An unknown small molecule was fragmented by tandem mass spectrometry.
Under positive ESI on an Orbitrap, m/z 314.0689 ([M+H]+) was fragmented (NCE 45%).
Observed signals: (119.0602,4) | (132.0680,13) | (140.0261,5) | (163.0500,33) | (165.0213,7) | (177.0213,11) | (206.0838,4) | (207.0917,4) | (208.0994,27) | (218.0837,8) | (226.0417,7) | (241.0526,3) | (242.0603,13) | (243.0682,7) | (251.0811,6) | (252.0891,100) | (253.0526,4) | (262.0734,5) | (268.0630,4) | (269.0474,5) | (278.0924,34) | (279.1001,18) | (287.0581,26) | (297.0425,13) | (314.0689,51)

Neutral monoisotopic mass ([M+H]+): 314.0689 - 1.0073 = 313.0616 Da
Candidates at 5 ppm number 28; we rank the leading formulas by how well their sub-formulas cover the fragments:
C16H12ClN3O2 -0.6 ppm, 100%
C7H14ClFN7O2P -0.9 ppm, 98%
C15H12N3O3P 0.0 ppm, 85%
Best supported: C16H12ClN3O2, mass error -0.6 ppm, RDBE 12.
Identify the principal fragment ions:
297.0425 C16H10ClN2O2+, loss of ammonia (H3N)
279.1001 C16H13N3O2+, loss of a chlorine radical (Cl)
278.0924 C16H12N3O2+, loss of hydrogen chloride (ClH)
269.0474 C15H10ClN2O+, loss of CH3NO
268.0630 C15H11ClN3+, loss of formic acid (or H2O + CO) (CH2O2)
253.0526 C15H10ClN2+, loss of CH3NO2
218.0837 C15H10N2+, loss of CH3ClNO2
177.0213 C9H6ClN2+, loss of C7H7NO2
Substructures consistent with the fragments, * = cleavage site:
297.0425 *c1c(-c2ccc(Cl)cc2)cnn1-c1ccc(C(=O)O)cc1
279.1001 *c1ccc(-c2cnn(-c3ccc(C(=O)O)cc3)c2N)cc1
278.0924 *c1ccc(-c2cnn(-c3ccc(C(=O)O)cc3)c2N)cc1
268.0630 *c1ccc(-n2ncc(-c3ccc(Cl)cc3)c2N)cc1
Identified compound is 4-[5-amino-4-(4-chlorophenyl)-1H-pyrazol-1-yl]benzoic acid; C16H12ClN3O2; c1cc(-n2ncc(-c3ccc(Cl)cc3)c2N)ccc1C(=O)O
